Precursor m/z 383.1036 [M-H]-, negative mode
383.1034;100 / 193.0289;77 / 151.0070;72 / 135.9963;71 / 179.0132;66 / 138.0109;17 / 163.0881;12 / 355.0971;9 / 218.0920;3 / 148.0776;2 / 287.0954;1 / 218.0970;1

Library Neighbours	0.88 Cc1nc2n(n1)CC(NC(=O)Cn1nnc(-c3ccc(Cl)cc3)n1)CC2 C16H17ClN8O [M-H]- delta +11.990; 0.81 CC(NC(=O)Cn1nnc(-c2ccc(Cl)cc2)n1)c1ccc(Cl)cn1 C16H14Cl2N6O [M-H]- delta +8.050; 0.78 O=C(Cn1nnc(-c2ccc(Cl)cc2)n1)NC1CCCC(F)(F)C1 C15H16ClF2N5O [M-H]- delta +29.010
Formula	C18H17ClN6O2
Fragments	193.0289 C8H6ClN4-, 179.0132 C7H4ClN4-, 163.0881 C9H11N2O-
Groups	amide, benzene ring, aryl chloride
Smiles	CN(C)C(=O)c1ccc(NC(=O)Cn2nnc(-c3cccc(Cl)c3)n2)cc1
Instrument	Bruker timsTOF Pro 2
Collision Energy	stepped 20/40/60 eV
Ccs	204.1
